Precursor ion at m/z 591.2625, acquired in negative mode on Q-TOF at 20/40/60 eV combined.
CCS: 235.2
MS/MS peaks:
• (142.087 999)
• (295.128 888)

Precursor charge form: [2M-H]-
Formula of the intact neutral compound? C12H19F3N2O3
Major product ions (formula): 295.128 C12H18F3N2O3-; 142.087 C7H12NO2-
Molecular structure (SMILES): CCC(NC(=O)N1CCC(C(=O)O)C(C)C1)C(F)(F)F
